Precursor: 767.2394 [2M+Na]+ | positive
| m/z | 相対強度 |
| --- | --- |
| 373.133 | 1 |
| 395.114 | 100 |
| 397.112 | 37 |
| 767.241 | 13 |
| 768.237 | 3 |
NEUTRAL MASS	372.1241
FORMULA	C20H21ClN2O3
INSTRUMENT	Bruker timsTOF Pro 2
COLLISION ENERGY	20 eV
CCS	256.0
